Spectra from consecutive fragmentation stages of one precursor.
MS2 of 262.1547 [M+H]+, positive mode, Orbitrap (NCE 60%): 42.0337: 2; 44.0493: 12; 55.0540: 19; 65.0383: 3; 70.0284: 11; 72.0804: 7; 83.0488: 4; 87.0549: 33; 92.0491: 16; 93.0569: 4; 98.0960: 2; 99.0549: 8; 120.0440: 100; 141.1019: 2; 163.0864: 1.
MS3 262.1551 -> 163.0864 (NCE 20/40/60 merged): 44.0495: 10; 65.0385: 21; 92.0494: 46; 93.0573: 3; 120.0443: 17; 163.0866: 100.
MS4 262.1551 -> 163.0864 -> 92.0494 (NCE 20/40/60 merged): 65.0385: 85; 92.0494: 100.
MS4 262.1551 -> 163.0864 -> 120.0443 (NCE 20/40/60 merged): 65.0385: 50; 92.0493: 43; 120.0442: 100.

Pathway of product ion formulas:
C14H20N3O2+ -(C5H9NO)-> C9H11N2O+ -(C3H5NO)-> C6H6N+
C14H20N3O2+ -(C5H9NO)-> C9H11N2O+ -(C2H5N)-> C7H6NO+
formula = C14H19N3O2
smiles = CCCC1C(=O)NCCN1C(=O)Cc1ccncc1
